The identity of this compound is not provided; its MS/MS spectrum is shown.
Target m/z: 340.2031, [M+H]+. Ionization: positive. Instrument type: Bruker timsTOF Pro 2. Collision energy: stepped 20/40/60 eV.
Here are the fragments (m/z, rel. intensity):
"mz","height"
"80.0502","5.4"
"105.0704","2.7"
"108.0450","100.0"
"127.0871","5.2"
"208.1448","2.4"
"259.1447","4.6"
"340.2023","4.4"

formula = C20H25N3O2
smiles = N1(C(=O)c2cccn2C)CCCN(C(=O)CCc2ccccc2)CC1
name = 1-[4-(1-methyl-1H-pyrrole-2-carbonyl)-1,4-diazepan-1-yl]-3-phenylpropan-1-one
